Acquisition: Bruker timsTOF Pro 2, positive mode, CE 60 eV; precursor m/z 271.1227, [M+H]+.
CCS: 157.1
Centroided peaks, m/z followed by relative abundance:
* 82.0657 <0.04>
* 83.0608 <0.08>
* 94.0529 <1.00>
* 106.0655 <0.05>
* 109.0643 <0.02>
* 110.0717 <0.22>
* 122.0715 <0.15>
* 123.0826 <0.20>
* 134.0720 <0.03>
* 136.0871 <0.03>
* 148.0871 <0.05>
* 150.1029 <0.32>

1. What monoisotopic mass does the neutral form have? 270.1150
2. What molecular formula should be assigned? C11H18N4O2S
3. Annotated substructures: sulfonamide, pyrrolidine, pyrimidine
4. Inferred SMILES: Cc1cc(NCC2CCN(S(C)(=O)=O)C2)ncn1
